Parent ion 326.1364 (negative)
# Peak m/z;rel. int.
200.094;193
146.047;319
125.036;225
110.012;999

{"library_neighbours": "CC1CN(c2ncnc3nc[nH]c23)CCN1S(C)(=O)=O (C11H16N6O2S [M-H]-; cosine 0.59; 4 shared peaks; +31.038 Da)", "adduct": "[M-H]-", "formula": "C15H17N7O2", "precursor_ion": "C15H16N7O2-", "fragments": "146.047 C6H4N5-, 125.036 C5H5N2O2-, 110.012 C4H2N2O2-", "groups": "methoxy; piperidine; imidazole; pyrimidine", "smiles": "C1CN(c2ncnc3nc[nH]c23)CCC1Oc1ncc(OC)cn1", "name": "6-{4-[(5-methoxypyrimidin-2-yl)oxy]piperidin-1-yl}-9H-purine", "instrument": "Orbitrap ID-X", "collision_energy": "60% (normalized)"}
